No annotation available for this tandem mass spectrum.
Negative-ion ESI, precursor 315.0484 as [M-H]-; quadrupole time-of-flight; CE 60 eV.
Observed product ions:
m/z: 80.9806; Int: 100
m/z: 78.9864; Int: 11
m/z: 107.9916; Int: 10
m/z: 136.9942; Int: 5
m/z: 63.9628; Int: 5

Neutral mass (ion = [M-H]-): 315.0484 + 1.0073 = 316.0557 Da.
Got 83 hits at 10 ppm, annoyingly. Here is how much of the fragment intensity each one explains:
C11H14FN4O2PS -0.7 ppm, 100%
C10H10F2N6O2S +0.9 ppm, 100%
C12H16N2O4S2 +1.7 ppm, 100%
C7H11F3N6O3S -2.7 ppm, 100%
Parsimony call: C12H16N2O4S2 (+1.7 ppm, RDBE 6) beats C10H10F2N6O2S, which covers the fragments equally but needs more heteroatom kinds.
Interpretation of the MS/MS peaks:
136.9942 C6H3NOS-, loss of C6H12NO3S
107.9916 C5H2NS-, loss of C7H13NO4S
80.9806 C4HS-, loss of C8H14N2O4S
78.9864 CH3O2S-, loss of C11H12N2O2S
63.9628 O2S-, loss of C12H15N2O2S
Matched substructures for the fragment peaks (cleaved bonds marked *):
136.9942 *CNC(=O)c1csc(*)c1
80.9806 *c1csc(*)c1
78.9864 *S(C)(=O)=O
Solution: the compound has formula C12H16N2O4S2 and SMILES CS(=O)(=O)c1cc(C(=O)NCC(=O)N2CCCC2)cs1.
